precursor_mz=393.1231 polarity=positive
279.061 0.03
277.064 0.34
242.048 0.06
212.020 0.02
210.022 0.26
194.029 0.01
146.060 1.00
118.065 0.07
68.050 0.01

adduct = [M+H]+
candidate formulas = C17H20N4O5S (+1.0 ppm), C18H21F4O3P (-1.6 ppm), C12H24O14 (-2.0 ppm), C20H25ClN2S2 (+2.7 ppm); 161 CHNOPSFCl formulas within 10 ppm
formula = C17H20N4O5S
smiles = S(=O)(=O)(c1ccc2c(c1)C(=O)NCC2)N1CC(OC)CC1c1nc(C)no1
instrument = Bruker timsTOF Pro 2
collision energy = 40 eV
ccs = 182.5
